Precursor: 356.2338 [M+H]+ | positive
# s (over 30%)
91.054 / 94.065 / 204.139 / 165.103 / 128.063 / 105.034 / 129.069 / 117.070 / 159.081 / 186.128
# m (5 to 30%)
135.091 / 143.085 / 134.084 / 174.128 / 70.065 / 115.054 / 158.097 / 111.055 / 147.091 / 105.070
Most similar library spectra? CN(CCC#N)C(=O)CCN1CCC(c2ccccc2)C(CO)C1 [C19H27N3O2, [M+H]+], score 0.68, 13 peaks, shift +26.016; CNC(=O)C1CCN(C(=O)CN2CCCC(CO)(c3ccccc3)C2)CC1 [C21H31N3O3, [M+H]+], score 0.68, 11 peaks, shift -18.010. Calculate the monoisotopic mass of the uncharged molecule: 355.2260. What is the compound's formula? C21H29N3O2. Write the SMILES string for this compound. Cn1ccnc1C1OCCC1CN1CCC(CO)(c2ccccc2)CC1. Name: (1-{[(2R,3S)-2-(1-methyl-1H-imidazol-2-yl)oxolan-3-yl]methyl}-4-phenylpiperidin-4-yl)methanol. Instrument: Bruker timsTOF Pro 2. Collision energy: 60 eV. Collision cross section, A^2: 185.7.
